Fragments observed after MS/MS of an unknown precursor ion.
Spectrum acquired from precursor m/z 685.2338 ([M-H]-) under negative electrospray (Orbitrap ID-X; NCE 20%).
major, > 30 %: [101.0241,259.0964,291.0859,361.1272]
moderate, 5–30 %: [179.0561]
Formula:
C31H42O17
Any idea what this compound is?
Excelside b
Elucidated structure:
CC=C1C(OC2OC(COC3OC(CO)C(O)C(O)C3O)C(O)C(O)C2O)OC=C(C(=O)OC)C1CC(=O)OCCc1ccc(O)cc1
Organisms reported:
Fraxinus excelsior, Fraxinus angustifolia
